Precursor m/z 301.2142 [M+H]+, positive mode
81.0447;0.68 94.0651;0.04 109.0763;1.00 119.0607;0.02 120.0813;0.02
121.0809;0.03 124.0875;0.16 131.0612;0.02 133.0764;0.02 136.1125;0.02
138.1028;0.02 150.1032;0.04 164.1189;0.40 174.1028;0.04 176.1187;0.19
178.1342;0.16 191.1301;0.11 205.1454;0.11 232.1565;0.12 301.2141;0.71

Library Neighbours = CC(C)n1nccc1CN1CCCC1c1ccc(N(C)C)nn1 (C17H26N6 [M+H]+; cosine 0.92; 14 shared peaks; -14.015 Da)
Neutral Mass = 300.2062
Candidate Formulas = C13H25FN6O (-1.5 ppm), C16H24N6 (+2.3 ppm), C20H28O2 (-6.7 ppm), C15H28N2O4 (+6.7 ppm); 9 CHNOPSFCl formulas within 10 ppm
Formula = C16H24N6
Name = 6-{1-[(1-ethyl-1H-pyrazol-5-yl)methyl]pyrrolidin-2-yl}-N,N-dimethylpyridazin-3-amine
Smiles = CCn1nccc1CN1CCCC1c1ccc(N(C)C)nn1
Instrument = Bruker timsTOF Pro 2
Collision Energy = 20/40/60 eV combined
Ccs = 167.4
